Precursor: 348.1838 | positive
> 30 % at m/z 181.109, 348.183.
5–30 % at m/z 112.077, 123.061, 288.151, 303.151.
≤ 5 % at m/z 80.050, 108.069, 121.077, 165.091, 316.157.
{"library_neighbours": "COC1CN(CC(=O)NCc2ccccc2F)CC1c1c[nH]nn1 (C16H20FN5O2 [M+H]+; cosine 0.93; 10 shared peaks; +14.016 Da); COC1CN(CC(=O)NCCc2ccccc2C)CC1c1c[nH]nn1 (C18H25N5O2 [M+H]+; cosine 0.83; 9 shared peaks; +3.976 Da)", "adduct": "[M+H]+", "formula": "C17H22FN5O2", "precursor_ion": "C17H23FN5O2+", "fragments": "123.061 C8H8F+, 112.077 C6H10NO+", "rdbe": "9", "smiles": "COC1CN(CC(=O)NCc2ccc(C)c(F)c2)CC1c1c[nH]nn1", "instrument": "Bruker timsTOF Pro 2", "collision_energy": "20 eV", "ccs": "190.6"}
